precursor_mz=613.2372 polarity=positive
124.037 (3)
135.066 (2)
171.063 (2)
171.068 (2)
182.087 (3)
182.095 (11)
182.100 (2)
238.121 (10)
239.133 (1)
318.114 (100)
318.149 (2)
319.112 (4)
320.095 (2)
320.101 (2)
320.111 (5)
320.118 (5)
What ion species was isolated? [2M+Na]+. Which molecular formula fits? C15H21NO3S. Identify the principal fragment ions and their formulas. 318.114 C15H21NNaO3S+; 238.121 C14H17NNaO+; 182.095 C13H12N+. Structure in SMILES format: CC(C(=O)N(c1ccccc1)C1CCCC1)S(C)(=O)=O. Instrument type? Bruker timsTOF Pro 2. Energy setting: 60 eV. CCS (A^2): 246.1.
